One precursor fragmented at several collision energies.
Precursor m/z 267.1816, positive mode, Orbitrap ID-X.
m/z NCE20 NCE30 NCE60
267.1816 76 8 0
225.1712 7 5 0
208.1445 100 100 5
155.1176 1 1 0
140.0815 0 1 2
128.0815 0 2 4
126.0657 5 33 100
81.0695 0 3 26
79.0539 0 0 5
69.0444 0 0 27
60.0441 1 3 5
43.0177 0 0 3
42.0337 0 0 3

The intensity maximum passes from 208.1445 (C11H18N3O+) at low energy to 126.0657 (C5H8N3O+) at high energy.
Question: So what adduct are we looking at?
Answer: [M+H]+
Question: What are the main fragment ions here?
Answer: 208.1445 C11H18N3O+, 126.0657 C5H8N3O+, 81.0695 C6H9+
Question: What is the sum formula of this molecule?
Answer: C13H22N4O2
Question: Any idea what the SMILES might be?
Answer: CC(=O)NC1CCCCC1Cc1nn(C)c(=O)n1C
Question: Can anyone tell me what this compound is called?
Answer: rac-N-[(1R,2R)-2-[(1,4-dimethyl-5-oxo-4,5-dihydro-1H-1,2,4-triazol-3-yl)methyl]cyclohexyl]acetamide
